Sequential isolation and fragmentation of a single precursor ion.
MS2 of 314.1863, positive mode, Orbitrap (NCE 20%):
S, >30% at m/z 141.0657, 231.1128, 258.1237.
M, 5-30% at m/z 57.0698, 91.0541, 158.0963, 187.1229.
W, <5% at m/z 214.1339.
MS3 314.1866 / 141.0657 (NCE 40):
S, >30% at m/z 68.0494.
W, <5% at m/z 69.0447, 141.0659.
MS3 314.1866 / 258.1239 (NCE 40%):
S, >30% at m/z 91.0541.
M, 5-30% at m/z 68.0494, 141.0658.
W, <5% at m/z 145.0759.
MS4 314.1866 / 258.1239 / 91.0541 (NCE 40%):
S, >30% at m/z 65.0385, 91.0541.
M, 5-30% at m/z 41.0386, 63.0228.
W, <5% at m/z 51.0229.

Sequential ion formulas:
C18H24N3O2+, minus C4H8 gives C14H16N3O2+, minus C7H9N3O2 gives C7H7+
Adduct	[M+H]+
Formula	C18H23N3O2
Smiles	CC(C)(C)OC(=O)N1CC2CC1C(C#N)N2Cc1ccccc1
